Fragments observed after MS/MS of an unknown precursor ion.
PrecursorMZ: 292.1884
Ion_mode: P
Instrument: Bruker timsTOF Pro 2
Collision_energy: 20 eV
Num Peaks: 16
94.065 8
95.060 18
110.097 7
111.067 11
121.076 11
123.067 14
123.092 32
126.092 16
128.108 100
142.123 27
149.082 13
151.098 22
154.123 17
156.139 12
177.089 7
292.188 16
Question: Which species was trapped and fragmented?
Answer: [M+H]+
Question: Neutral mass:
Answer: 291.1808
Question: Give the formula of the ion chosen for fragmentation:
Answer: C13H22N7O+
Question: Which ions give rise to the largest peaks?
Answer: 142.123 C8H16NO+; 128.108 C7H14NO+; 123.092 C7H11N2+
Question: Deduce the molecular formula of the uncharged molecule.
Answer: C13H21N7O
Question: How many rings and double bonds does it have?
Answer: 7
Question: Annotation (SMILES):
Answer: CC1CN(CCCNc2ccc3nnnn3n2)CC(C)O1
